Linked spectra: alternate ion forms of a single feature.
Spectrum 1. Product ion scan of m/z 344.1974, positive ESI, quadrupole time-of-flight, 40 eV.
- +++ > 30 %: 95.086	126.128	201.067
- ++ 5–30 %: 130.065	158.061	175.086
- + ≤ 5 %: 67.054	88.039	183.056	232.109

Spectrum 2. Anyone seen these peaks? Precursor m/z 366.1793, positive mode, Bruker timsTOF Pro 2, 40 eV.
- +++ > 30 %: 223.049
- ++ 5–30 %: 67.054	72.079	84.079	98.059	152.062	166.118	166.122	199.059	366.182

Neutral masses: 343.1901 from 344.1974 as [M+H]+, 343.1901 from 366.1793 as [M+Na]+.
formula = C19H25N3O3
fragments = from the [M+H]+ precursor, 201.067 C11H9N2O2+; 175.086 C10H11N2O+; 130.065 C9H8N+; 126.128 C8H16N+; 95.086 C7H11+
smiles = CN(CC1CCCCC1O)C(=O)NCc1cc(=O)[nH]c2ccccc12
name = 3-[(2-hydroxycyclohexyl)methyl]-3-methyl-1-[(2-oxo-1,2-dihydroquinolin-4-yl)methyl]urea
